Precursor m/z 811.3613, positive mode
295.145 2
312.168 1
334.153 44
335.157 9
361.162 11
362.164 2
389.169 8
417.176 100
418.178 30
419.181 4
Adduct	[2M+Na]+
Formula	C19H22N8O2
Instrument	Bruker timsTOF Pro 2
Collision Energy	40 eV
Ccs	267.9
